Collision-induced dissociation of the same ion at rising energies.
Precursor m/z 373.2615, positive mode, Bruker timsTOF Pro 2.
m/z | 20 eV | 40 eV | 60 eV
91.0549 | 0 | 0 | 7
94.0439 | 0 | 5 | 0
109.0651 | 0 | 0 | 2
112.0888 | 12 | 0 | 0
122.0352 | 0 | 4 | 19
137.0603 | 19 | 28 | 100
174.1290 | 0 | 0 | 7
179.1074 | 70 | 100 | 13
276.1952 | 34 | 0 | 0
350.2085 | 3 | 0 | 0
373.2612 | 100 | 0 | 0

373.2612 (C21H33N4O2+) dominates at low energy and 137.0603 (C8H9O2+) at high energy.
adduct: [M+H]+
formula: C21H32N4O2
smiles: CCCOc1cc(CN2CCCC(Cn3nc(C)nc3C)C2)ccc1OC
